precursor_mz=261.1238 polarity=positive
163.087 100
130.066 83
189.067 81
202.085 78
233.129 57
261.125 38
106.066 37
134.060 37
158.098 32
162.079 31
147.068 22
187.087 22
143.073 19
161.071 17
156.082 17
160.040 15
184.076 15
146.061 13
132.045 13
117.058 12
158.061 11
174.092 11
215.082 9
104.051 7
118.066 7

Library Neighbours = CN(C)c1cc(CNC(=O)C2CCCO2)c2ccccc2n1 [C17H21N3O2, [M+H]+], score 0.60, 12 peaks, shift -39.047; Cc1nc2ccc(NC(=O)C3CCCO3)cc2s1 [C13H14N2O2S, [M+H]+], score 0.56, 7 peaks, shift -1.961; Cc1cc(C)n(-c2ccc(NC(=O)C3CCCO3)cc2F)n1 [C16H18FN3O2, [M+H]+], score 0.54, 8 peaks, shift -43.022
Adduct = [M+H]+
Neutral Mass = 260.1161
Formula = C14H16N2O3
Smiles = CN1Cc2c(NC(=O)C3CCCO3)cccc2C1=O
Instrument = Bruker timsTOF Pro 2
Collision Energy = 40 eV
Ccs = 161.0
